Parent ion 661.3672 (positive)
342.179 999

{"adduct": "[2M+Na]+", "formula": "C17H25N3O3", "instrument": "Bruker timsTOF Pro 2", "collision_energy": "60 eV", "ccs": "245.0"}
